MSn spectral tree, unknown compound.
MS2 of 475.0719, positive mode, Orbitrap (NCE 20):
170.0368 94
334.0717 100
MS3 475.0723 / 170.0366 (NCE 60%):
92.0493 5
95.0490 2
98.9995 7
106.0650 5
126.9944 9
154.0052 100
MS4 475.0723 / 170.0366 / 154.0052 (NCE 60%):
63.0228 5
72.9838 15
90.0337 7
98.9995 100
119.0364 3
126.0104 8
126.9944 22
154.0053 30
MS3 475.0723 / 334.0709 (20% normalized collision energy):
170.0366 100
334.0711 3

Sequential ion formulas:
C22H20ClN2O6S+, minus C14H11NO5S gives C8H9ClNO+, minus CH4 gives C7H5ClNO+
- What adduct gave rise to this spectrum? [M+H]+
- Neutral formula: C22H19ClN2O6S
- Inferred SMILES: COc1ccc(Cl)cc1N(CC(=O)Nc1ccc2c(c1)OCO2)S(=O)(=O)c1ccccc1
